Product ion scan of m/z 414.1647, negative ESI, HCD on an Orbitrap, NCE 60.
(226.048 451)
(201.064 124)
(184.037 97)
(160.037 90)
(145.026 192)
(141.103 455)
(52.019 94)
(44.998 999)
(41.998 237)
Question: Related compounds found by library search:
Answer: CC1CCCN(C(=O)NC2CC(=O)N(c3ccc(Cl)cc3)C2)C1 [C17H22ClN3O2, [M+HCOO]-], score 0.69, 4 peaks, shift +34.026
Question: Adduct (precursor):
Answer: [M+HCOO]-
Question: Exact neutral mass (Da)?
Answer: 369.1664
Question: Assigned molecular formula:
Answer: C18H22F3N3O2
Question: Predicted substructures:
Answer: amide, lactam, secondary amine, benzene ring, pyrrolidine, trifluoromethyl
Question: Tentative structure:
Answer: c1ccc(N2CC(NC(=O)CCC3CCNC3)CC2=O)cc1C(F)(F)F
Question: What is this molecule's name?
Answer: N-{5-oxo-1-[3-(trifluoromethyl)phenyl]pyrrolidin-3-yl}-3-(pyrrolidin-3-yl)propanamide
